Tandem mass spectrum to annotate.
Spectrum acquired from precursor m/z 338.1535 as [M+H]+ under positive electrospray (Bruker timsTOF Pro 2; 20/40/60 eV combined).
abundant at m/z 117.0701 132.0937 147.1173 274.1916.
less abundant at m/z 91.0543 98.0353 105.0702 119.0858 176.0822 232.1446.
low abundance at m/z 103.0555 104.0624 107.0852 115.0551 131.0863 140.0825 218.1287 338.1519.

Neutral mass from [M+H]+: 338.1535 - 1.0073 = 337.1462 Da.
Against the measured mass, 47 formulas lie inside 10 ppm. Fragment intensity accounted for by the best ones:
C14H17F2N7O -0.1 ppm, 79%
C16H23N3O3S +0.6 ppm, 97%
C10H24N7O2PS +3.7 ppm, 93%
C16H20FN3O4 +7.2 ppm, 79%
Assigned: C16H23N3O3S; ppm error +0.6; rings + double bonds 7.
Fragments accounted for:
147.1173 C11H15+, loss of C5H9N3O3S
132.0937 C10H12+, loss of C6H12N3O3S
131.0863 C10H11+, loss of C6H13N3O3S
119.0858 C9H11+, loss of C7H13N3O3S
117.0701 C9H9+, loss of C7H15N3O3S
98.0353 C3H4N3O+, loss of C13H20O2S
91.0543 C7H7+, loss of C9H17N3O3S; benzyl/tropylium
Cleavage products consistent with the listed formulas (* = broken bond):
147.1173 *Cc1ccc(C(C)(C)C)cc1
132.0937 *c1ccc(C(C)(C)C)cc1
131.0863 *c1ccc(C(C)(C)C)cc1
98.0353 *Cn1c(*)nnc1O
The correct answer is 5-[(4-tert-butylphenyl)methanesulfonyl]-4-propyl-4H-1,2,4-triazol-3-ol, C16H23N3O3S, SMILES CCCn1c(O)nnc1S(=O)(=O)Cc1ccc(C(C)(C)C)cc1.
